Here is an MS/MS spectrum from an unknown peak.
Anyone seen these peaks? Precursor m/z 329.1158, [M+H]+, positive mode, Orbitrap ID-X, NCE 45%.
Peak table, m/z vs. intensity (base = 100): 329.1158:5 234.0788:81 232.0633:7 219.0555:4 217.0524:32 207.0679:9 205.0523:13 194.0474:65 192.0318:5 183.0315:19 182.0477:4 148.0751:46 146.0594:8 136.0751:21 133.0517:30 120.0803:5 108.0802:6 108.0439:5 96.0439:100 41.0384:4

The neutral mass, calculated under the [M+H]+ assumption, is 329.1158 - 1.0073 = 328.1085 Da.
Of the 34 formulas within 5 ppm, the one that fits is C17H17ClN4O (-1.7 ppm, RDBE 11).
The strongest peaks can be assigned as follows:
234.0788 C12H13ClN3+, loss of C5H5NO
217.0524 C12H10ClN2+, loss of C5H8N2O
194.0474 C9H9ClN3+, loss of C8H9NO
148.0751 C9H10NO+, loss of C8H8ClN3
96.0439 C5H6NO+, loss of C12H12ClN3
Observed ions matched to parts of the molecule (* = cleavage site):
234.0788 *CC1CN(c2nc(C)c(Cl)c(C)c2C#N)C1
148.0751 *CC(C*)COc1cccnc1
96.0439 *Oc1cccnc1
Pretty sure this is Cc1nc(N2CC(COc3cccnc3)C2)c(C#N)c(C)c1Cl - formula checks out as C17H17ClN4O.
